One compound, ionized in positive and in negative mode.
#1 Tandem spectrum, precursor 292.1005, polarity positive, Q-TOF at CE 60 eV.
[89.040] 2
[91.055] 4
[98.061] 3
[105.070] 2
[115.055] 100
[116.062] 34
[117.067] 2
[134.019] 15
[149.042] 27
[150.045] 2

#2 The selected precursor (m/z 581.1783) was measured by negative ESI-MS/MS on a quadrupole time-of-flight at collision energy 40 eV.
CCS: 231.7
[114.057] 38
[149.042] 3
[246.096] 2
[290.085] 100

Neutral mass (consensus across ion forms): 291.0932 from 292.1005 as [M+H]+; 291.0928 from 581.1783 as [2M-H]-
What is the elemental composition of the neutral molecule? C15H17NO3S. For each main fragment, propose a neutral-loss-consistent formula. from the [2M-H]- precursor, 290.085 C15H16NO3S-, 149.042 C9H9S-, 114.057 C5H8NO2-. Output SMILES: O=C(O)C1CCN(C(=O)C2SCCc3ccccc32)C1. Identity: 1-(3,4-dihydro-1H-2-benzothiopyran-1-carbonyl)pyrrolidine-3-carboxylic acid.
